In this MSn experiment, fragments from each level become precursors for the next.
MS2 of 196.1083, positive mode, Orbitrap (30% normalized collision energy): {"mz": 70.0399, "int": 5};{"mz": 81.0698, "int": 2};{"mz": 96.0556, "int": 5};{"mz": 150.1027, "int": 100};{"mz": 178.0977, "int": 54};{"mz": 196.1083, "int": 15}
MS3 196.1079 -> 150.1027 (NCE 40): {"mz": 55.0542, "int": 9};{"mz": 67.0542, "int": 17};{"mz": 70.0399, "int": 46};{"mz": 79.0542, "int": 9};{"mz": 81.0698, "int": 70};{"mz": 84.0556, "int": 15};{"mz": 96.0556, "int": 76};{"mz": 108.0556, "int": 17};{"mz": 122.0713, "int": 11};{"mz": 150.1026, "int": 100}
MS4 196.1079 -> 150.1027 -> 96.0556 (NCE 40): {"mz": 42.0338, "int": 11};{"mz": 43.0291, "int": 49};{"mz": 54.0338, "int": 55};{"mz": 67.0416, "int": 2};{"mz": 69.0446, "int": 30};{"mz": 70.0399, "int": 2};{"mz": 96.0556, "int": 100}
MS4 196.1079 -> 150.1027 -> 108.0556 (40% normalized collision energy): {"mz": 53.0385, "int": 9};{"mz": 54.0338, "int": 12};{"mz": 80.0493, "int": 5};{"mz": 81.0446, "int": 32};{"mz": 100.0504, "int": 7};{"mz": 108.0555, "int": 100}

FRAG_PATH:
C9H14N3O2+ -(CH2O2)-> C8H12N3+ -(C4H6)-> C4H6N3+
C9H14N3O2+ -(CH2O2)-> C8H12N3+ -(C3H6)-> C5H6N3+
adduct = [M+H]+
formula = C9H13N3O2
smiles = O=C(O)C1CCC(c2ncn[nH]2)CC1
